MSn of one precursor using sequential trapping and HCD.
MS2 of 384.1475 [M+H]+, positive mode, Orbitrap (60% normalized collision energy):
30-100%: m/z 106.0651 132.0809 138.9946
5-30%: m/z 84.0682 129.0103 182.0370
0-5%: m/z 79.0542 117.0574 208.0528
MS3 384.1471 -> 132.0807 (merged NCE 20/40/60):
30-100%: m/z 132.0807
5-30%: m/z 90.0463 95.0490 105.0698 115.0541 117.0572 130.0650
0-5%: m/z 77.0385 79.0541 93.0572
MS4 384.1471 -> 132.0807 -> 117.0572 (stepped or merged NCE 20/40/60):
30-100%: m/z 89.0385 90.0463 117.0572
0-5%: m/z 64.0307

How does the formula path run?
C21H23ClN3O2+ -(C12H13ClN2O2)-> C9H10N+ -(CH3)-> C8H7N+
FORMULA: C21H22ClN3O2
SMILES: O=C1Nc2ccccc2CCC1N1CCN(C(=O)c2cccc(Cl)c2)CC1
